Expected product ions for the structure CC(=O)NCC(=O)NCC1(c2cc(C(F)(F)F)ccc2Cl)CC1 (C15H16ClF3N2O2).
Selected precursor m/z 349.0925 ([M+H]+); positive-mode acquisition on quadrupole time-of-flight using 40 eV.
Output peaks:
- TALL [> 30 %]: 197.057 / 198.065 / 233.034
- MEDIUM [5–30 %]: 129.070 / 177.052 / 193.003 / 213.028 / 250.061
